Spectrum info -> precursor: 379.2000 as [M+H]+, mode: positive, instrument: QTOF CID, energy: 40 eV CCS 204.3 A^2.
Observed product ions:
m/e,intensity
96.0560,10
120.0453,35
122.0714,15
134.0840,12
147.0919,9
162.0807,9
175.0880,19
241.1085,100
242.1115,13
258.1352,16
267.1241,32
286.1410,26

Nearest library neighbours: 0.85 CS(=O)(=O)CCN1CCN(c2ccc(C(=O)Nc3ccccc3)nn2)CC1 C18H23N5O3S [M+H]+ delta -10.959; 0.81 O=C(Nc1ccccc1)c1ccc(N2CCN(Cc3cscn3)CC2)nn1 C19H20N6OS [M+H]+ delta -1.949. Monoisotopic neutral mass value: 378.1917. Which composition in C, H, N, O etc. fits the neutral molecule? C19H22N8O. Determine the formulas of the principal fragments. 267.1241 C15H15N4O+; 241.1085 C13H13N4O+; 120.0453 C7H6NO+. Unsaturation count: 13. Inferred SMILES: Cc1nc(CN2CCN(c3ccc(C(=O)Nc4ccccc4)nn3)CC2)n[nH]1.
